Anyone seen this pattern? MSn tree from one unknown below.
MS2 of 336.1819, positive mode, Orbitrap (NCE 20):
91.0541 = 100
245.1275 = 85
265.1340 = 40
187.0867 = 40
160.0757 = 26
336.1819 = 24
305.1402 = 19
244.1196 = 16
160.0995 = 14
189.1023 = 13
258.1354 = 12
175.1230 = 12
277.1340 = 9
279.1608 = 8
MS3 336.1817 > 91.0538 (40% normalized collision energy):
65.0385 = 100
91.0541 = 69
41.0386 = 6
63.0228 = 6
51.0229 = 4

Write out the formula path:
C19H22N5O+ -(C12H15N5O)-> C7H7+
Which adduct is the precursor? [M+H]+. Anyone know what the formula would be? C19H21N5O. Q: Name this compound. N-benzyl-5-((3,4-dimethylphenyl)amino)-N-methyl-1H-1,2,3-triazole-4-carboxamide. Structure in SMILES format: Cc1ccc(Nc2n[nH]nc2C(=O)N(C)Cc2ccccc2)cc1C.
